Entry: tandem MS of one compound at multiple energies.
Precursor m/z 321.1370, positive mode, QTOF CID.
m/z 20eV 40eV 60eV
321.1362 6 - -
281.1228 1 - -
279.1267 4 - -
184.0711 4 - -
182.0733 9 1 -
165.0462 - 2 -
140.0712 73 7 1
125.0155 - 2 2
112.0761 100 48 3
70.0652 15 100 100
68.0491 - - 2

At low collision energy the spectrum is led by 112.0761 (C6H10NO+); at high energy, 70.0652 (C4H8N+) takes over.
{"adduct": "[M+H]+", "fragments": "140.0712 C7H10NO2+, 112.0761 C6H10NO+, 70.0652 C4H8N+", "formula": "C17H21ClN2O2", "smiles": "CC(=O)N1CCCC1C(=O)N1CC(Cc2ccccc2Cl)C1"}
